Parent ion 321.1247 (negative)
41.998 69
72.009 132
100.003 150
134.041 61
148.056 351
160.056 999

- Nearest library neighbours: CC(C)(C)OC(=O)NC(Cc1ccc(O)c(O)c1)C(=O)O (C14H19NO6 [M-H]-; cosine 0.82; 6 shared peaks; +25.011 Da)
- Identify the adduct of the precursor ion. [M-H]-
- Neutral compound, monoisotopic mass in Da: 322.1329
- State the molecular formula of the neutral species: C16H19FN2O4
- What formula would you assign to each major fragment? 160.056 C10H7FN-, 148.056 C9H7FN-, 100.003 C3H2NO3-
- Functional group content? carboxylic acid; carbamate; benzene ring; indole; aryl fluoride
- Suggested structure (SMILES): CC(C)(C)OC(=O)NC(Cc1c[nH]c2ccc(F)cc12)C(=O)O
- Instrument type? Orbitrap ID-X
- CE: NCE 60%
